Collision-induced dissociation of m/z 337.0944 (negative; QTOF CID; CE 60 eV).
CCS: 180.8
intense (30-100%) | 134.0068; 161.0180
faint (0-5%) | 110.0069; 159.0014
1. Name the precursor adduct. [M-H]-
2. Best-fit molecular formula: C15H16F2N4OS
3. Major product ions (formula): 161.0180 C8H5N2S-
4. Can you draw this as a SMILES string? O=C(NCc1nc(-c2ccncc2)cs1)N1CCCC1C(F)F
